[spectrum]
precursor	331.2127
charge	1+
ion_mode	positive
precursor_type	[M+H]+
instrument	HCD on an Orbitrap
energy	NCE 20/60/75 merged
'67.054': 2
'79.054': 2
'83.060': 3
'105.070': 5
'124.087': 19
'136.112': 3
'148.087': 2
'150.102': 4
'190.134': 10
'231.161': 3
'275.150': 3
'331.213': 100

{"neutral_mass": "330.2056", "precursor_ion": "C18H27N4O2+", "fragments": "190.134 C11H16N3+; 150.102 C8H12N3+; 124.087 C6H10N3+; 105.070 C8H9+", "formula": "C18H26N4O2", "rdbe": "8", "groups": "lactam, aniline nitrogen, piperidine, morpholine, pyrrolidine, pyrimidine", "smiles": "Cc1cc(N2C3CCC2CC2(C3)CN(C)C(=O)C(C)O2)nc(C)n1"}
